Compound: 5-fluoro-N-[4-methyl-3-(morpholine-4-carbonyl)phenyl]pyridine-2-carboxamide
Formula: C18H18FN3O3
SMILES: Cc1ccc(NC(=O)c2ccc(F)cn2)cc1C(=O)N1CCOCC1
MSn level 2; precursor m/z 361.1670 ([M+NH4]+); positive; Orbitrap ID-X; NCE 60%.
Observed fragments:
strong (>30%): 114.035 142.030 202.066 229.077 [C13H10FN2O+]
medium (5-30%): 70.029 [C3H4NO+] 174.071 201.082 [C12H10FN2+] 257.072 [C14H10FN2O2+]
weak (<5%): 79.054 96.024 [C5H3FN+] 107.049 147.060 187.043
